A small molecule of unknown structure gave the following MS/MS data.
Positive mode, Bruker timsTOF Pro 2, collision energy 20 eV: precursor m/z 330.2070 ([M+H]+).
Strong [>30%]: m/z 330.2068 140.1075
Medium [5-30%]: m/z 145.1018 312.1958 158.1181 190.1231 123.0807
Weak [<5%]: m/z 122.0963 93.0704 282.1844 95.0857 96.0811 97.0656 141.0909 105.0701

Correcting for [M+H]+, the parent compound comes out at 330.2070 - 1.0073 = 329.1997 Da.
Tolerance 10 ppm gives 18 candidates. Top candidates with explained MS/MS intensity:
C20H27NO3 +1.9 ppm, 98%
C14H28N5O2P +5.0 ppm, 99%
C13H24FN7O2 +6.6 ppm, 99%
Tie-break: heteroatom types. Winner C20H27NO3 (+1.9 ppm, RDBE 8); runner-up C14H28N5O2P needs more element kinds.
Reading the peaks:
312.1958 C20H26NO2+, loss of water (H2O)
190.1231 C12H16NO+, loss of C8H12O2
158.1181 C8H16NO2+, loss of C12H12O
145.1018 C11H13+, loss of C9H15NO3
140.1075 C8H14NO+, loss of C12H14O2
123.0807 C8H11O+, loss of C12H17NO2
Substructures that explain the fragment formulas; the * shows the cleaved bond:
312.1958 *C1CC(NC(=O)Cc2ccc3c(c2)CCCC3)C12CCOCC2
190.1231 *NC(=O)Cc1ccc2c(c1)CCCC2
158.1181 *NC1CC(O)C12CCOCC2
145.1018 *Cc1ccc2c(c1)CCCC2
It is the C20H27NO3 compound drawn as O=C(Cc1ccc2c(c1)CCCC2)NC1CC(O)C12CCOCC2.
